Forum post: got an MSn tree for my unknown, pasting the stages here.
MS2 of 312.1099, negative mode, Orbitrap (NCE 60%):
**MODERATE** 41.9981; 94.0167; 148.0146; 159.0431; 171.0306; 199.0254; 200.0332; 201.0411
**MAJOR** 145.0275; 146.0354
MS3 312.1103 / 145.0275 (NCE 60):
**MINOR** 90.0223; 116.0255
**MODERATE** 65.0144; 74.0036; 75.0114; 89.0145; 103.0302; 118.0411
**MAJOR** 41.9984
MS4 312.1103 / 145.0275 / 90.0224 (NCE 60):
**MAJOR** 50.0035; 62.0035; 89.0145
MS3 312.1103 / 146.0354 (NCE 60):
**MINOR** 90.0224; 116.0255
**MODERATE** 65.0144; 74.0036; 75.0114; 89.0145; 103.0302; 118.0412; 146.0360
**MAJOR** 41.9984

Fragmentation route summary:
C15H14N5O3-, minus C8H11N2O2 gives C7H3N3O-, minus C2HNO gives C5H2N2-
C15H14N5O3-, minus C8H10N2O2 gives C7H4N3O-
What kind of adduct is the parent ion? [M-H]-. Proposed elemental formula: C15H15N5O3. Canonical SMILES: O=C(c1cc2c(=O)nc[nH]c2cn1)N1CCN(C2CC2)C(=O)C1.
